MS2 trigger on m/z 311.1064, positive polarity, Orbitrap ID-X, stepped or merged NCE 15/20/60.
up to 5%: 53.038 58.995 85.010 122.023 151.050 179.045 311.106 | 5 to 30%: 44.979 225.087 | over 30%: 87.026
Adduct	[M+H]+
Formula	C14H18N2O4S
Groups	ester; amide; thioether; pyridine
Smiles	CCOC(=O)CNC(=O)c1ccnc(OC2CCSC2)c1
